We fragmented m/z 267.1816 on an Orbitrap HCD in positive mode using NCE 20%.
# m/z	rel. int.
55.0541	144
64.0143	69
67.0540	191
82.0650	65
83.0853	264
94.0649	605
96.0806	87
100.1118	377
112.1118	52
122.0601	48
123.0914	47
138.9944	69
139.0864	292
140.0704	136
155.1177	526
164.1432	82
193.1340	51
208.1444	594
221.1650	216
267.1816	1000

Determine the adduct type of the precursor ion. [M+H]+
Empirical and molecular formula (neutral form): C13H22N4O2
Functional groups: amide; alcohol
Report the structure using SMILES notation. CC(C)CC(O)CNC(=O)Cn1cc(C2CC2)nn1
